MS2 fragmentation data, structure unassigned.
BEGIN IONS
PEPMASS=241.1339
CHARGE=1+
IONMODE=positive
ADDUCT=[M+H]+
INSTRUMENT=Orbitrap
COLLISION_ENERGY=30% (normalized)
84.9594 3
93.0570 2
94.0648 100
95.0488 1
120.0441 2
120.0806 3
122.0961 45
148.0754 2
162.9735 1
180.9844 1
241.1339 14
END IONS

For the [M+H]+ case the neutral comes to 241.1339 - 1.0073 = 240.1266 Da.
4 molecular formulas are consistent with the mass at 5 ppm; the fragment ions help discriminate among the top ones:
C7H18ClFN6 +0.3 ppm, 31%
C15H16N2O +1.5 ppm, 97%
C12H17FN2O2 -3.3 ppm, 97%
C7H20N4O3S +4.2 ppm, 0%
Equal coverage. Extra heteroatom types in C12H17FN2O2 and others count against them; C15H16N2O stands (+1.5 ppm, RDBE 9).
Diagnostic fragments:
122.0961 C8H12N+, loss of C7H5NO
94.0648 C6H8N+, loss of C9H9NO
Putative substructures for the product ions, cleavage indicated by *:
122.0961 *Nc1ccc(CC)cc1
94.0648 *Nc1ccccc1
Which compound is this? INH14, C15H16N2O, SMILES CCc1ccc(NC(=O)Nc2ccccc2)cc1.
